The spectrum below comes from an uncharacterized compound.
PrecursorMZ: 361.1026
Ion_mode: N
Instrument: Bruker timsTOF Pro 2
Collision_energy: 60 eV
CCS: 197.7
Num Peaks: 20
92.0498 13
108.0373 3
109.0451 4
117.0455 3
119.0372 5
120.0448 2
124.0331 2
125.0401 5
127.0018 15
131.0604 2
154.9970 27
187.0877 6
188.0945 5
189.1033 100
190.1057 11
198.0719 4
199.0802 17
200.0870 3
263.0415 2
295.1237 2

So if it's [M-H]-, the molecule itself is 361.1026 + 1.0073 = 362.1099 Da.
formula_candidates=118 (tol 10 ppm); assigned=C18H19FN2O3S; error=-0.5 ppm; rdbe=10
Sub-formulas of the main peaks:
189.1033 C11H13N2O-, loss of C7H5FO2S
187.0877 C11H11N2O-, loss of C7H7FO2S
154.9970 C7H4FOS-, loss of C11H14N2O2
127.0018 C6H4FS-, loss of C12H14N2O3
92.0498 C6H6N-, loss of C12H12FNO3S
The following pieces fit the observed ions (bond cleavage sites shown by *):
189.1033 *Nc1ccc(C(=O)N2CCCC2)cc1
187.0877 *Nc1ccc(C(=O)N2CCCC2)cc1
92.0498 *Nc1ccc(*)cc1
The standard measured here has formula C18H19FN2O3S and structure Cc1ccc(F)cc1S(=O)(=O)Nc1ccc(C(=O)N2CCCC2)cc1.
